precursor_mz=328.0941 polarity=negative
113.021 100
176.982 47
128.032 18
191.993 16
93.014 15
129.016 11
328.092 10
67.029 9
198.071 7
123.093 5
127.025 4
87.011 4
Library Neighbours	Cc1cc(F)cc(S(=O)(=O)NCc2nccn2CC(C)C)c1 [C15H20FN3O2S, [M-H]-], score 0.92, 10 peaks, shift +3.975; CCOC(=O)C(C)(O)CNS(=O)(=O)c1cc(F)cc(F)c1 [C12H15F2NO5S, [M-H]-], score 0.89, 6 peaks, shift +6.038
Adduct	[M-H]-
Candidate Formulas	C16H21ClFNOS (-0.8 ppm), C14H17F2N3O2S (+1.3 ppm), C16H24ClNS2 (-7.6 ppm); 63 CHNOPSFCl formulas within 10 ppm
Formula	C14H17F2N3O2S
Fragments	191.993 C6H4F2NO2S-, 176.982 C6H3F2O2S-, 113.021 C6H3F2-
Smiles	CC(C)Cn1ccnc1CNS(=O)(=O)c1cc(F)cc(F)c1
Instrument	Bruker timsTOF Pro 2
Collision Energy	40 eV
Ccs	170.7
